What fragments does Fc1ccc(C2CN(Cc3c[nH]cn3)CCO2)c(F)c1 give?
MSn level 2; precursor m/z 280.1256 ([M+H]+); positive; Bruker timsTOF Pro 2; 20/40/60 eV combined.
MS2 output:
m/z	Height	Annotation
81.045	95	C4H5N2+
109.045	5	C7H6F+
127.036	13	C7H5F2+
136.056	5	C8H7FN+
141.051	5	C8H7F2+
154.047	4	C8H6F2N+
155.054	6	C8H7F2N+
156.062	6	C8H8F2N+
182.078	8	C10H10F2N+
200.089	100	C10H12F2NO+
207.073	4
280.126	57	C14H16F2N3O+
